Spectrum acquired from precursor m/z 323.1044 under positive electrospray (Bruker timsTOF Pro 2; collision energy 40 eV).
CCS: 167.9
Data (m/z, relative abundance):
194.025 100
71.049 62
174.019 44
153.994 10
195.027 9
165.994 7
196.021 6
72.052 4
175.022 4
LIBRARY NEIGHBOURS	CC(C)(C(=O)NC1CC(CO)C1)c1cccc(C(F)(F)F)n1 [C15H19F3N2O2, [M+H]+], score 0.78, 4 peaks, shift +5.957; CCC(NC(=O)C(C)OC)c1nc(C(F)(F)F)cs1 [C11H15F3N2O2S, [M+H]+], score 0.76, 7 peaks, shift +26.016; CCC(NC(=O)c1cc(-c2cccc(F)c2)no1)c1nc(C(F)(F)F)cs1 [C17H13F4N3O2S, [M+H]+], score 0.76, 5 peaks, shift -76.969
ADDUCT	[M+H]+
NEUTRAL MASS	322.0963
CANDIDATE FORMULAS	C9H21Cl2FN4O3 (-1.1 ppm), C13H17F3N2O2S (+2.6 ppm), C11H14N8O2S (+3.4 ppm), C18H20ClFS (+4.0 ppm), C18H14N2O4 (+5.5 ppm); 68 CHNOPSFCl formulas within 10 ppm
FORMULA	C13H17F3N2O2S
RDBE	5
SMILES	CCC(NC(=O)CC1CCCO1)c1nc(C(F)(F)F)cs1
